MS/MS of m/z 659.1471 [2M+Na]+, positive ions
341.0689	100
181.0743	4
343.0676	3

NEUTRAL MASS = 318.0787
FORMULA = C14H14N4O3S
FRAGMENTS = 181.0743 C10H10N2Na+
SMILES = Cc1nc(CS(=O)(=O)c2nccn2-c2ccccc2C)no1
INSTRUMENT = Bruker timsTOF Pro 2
COLLISION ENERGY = stepped 20/40/60 eV
CCS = 240.1
